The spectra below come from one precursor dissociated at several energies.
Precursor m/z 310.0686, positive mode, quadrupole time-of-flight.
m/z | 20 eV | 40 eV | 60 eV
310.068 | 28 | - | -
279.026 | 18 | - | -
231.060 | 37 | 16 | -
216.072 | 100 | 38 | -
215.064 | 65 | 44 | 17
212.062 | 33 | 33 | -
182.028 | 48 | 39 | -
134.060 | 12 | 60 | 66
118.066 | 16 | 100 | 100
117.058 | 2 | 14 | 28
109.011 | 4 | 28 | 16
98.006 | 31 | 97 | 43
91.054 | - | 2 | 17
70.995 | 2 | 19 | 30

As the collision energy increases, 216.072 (C12H12N2S+) gives way to 118.066 (C8H8N+) as the dominant ion.
Q: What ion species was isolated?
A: [M+H]+
Q: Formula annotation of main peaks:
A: 279.026 C12H11N2O2S2+, 216.072 C12H12N2S+, 215.064 C12H11N2S+, 212.062 C9H12N2O2S+, 182.028 C8H8NO2S+, 118.066 C8H8N+, 117.058 C8H7N+, 109.011 C6H5S+
Q: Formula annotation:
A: C13H15N3O2S2
Q: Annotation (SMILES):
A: c12cc(S(=O)(=O)NC)ccc1N(Cc1cscn1)CC2
